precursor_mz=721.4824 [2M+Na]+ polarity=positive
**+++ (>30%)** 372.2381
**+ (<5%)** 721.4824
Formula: C18H31N5O2
Precursor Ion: C36H62N10NaO4+
Instrument: Bruker timsTOF Pro 2
Collision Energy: 20 eV
Ccs: 272.2
